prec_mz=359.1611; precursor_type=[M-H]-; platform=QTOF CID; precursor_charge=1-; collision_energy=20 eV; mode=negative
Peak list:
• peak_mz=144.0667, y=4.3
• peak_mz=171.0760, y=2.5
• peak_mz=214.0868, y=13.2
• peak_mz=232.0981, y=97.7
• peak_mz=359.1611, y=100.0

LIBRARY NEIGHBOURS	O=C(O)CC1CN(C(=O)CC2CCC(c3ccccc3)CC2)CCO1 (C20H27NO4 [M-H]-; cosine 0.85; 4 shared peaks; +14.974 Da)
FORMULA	C19H24N2O5
RDBE	9
GROUPS	carboxylic acid; amide; lactam; benzene ring; morpholine
SMILES	O=C(O)CC1CN(C(=O)C2CC(=O)N(CCc3ccccc3)C2)CCO1
